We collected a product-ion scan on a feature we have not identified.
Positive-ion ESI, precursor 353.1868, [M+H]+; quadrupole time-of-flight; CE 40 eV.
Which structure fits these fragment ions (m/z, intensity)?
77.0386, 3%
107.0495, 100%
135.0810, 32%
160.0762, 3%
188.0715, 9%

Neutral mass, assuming [M+H]+: 353.1868 - 1.0073 = 352.1795 Da.
10 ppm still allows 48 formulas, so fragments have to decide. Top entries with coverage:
C14H24N8OS +0.4 ppm, 100%
C18H25FN2O4 -0.9 ppm, 100%
C21H24N2O3 +2.4 ppm, 100%
Candidate C21H24N2O3 preferred (+2.4 ppm, RDBE 11); candidates such as C14H24N8OS achieve the same coverage only with more heteroatom kinds.
Going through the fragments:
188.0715 C11H10NO2+, loss of C10H15NO
135.0810 C9H11O+, loss of C12H14N2O2
107.0495 C7H7O+, loss of C14H18N2O2; hydroxybenzyl
77.0386 C6H5+, loss of C15H20N2O3; phenyl
Substructure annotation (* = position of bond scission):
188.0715 *C(=O)c1cccc(N2CCCC2=O)c1
135.0810 *Cc1ccc(OCC)cc1
The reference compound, CCOc1ccc(CN(C)C(=O)c2cccc(N3CCCC3=O)c2)cc1, has the formula C21H24N2O3.
